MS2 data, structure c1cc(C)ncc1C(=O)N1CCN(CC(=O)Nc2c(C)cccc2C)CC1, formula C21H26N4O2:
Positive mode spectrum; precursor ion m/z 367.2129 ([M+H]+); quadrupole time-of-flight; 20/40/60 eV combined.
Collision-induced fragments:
moz = { 367.213,218.129,189.102,163.087,122.061,120.045,99.092,98.084,97.076,92.050,65.039 };
intensity = { 56,77,6,15,4,100,29,2,2,53,4 };
